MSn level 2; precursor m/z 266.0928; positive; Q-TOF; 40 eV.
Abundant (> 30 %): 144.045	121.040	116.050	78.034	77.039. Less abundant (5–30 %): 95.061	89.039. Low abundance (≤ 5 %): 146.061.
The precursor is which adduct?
[M+H]+
Which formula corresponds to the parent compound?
C15H11N3O2
Groups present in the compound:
amide, benzene ring, pyridine
Suggested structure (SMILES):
c1ccc(-c2cc(C(=O)Nc3ccccn3)on2)cc1
